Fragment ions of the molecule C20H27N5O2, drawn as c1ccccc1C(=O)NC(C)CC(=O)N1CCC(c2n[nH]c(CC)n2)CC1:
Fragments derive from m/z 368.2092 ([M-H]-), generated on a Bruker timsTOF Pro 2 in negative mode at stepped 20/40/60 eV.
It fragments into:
	120.045 / 169 = C7H6NO-
	135.080 / 41 = C9H11O-
	150.103 / 55 = C8H12N3-
	164.106 / 53 = C10H14NO-
	177.115 / 56 = C9H13N4-
	179.130 / 1000 = C9H15N4-
	247.157 / 763 = C13H19N4O-
	368.210 / 783 = C20H26N5O2-
